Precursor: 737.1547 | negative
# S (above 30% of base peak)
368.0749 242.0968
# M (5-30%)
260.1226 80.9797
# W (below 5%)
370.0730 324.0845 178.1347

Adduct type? [2M-H]-
Formula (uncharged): C15H19N3O4S2
Any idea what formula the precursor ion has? C30H37N6O8S4-
RDBE: 8
Please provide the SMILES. CC(C)Cn1ncc(NS(=O)(=O)c2cc(C(=O)O)cs2)c1C1CC1
MS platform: Bruker timsTOF Pro 2
CE: 40 eV
Collision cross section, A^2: 263.9
